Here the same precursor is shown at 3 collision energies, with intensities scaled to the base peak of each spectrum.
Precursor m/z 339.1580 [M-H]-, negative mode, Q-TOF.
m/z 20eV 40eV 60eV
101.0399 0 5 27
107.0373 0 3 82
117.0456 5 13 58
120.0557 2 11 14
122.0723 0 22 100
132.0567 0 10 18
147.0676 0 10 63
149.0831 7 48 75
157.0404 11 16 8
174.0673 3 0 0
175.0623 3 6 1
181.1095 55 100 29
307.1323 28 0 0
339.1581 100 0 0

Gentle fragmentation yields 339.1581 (C17H19N6O2-) as the main ion, while stronger fragmentation makes 122.0723 (C6H8N3-) the main ion.
MS2 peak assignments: 307.1323 C16H15N6O-; 181.1095 C8H13N4O-; 157.0404 C9H5N2O-; 149.0831 C7H9N4-; 147.0676 C7H7N4-; 132.0567 C7H6N3-; 122.0723 C6H8N3-; 120.0557 C6H6N3-. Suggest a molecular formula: C17H20N6O2. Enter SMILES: COC1CC(c2nc(C)n[nH]2)N(C(=O)Cn2cc3ccccc3n2)C1.
